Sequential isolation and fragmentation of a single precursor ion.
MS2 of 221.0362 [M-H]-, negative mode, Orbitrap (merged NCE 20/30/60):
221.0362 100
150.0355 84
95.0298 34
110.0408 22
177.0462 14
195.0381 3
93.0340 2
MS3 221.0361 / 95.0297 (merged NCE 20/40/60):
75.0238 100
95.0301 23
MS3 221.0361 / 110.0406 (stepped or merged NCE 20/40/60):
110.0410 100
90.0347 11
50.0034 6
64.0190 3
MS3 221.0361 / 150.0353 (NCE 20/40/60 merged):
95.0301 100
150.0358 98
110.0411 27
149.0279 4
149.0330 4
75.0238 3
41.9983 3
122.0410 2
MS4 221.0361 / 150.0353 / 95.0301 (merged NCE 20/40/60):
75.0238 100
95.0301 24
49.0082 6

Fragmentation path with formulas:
C10H6FN2O3-, minus C4H2N2O3 gives C6H4F-
Formula	C10H7FN2O3
Smiles	O=C(O)c1nn(-c2ccc(F)cc2)cc1O
